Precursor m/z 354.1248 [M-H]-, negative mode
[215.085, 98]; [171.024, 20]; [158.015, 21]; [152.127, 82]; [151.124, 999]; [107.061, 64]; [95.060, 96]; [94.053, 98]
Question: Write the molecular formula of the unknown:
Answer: C14H21N5O4S
Question: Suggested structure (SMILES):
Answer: n1(C)ncc(NS(=O)(=O)c2c(C)nn(CC(C)C)c2C)c1C(=O)O
Question: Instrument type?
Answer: Bruker timsTOF Pro 2
Question: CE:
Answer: 60 eV
Question: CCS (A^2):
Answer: 182.8
